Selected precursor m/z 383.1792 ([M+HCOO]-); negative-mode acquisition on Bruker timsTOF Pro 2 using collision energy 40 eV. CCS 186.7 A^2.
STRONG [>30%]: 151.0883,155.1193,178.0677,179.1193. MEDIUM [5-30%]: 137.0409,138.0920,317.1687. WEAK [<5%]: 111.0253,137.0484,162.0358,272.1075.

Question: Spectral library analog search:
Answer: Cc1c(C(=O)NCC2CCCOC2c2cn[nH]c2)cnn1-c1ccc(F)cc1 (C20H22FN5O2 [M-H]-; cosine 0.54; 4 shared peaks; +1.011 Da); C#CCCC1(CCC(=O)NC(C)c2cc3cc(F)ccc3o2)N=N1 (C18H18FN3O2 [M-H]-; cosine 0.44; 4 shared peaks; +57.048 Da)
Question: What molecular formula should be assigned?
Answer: C18H24F2N2O2
Question: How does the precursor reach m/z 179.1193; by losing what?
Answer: C9H10F2O3
Question: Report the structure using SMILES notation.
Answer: CCNC(=O)C1(NC(=O)CC(C)c2ccc(F)cc2F)CCCC1
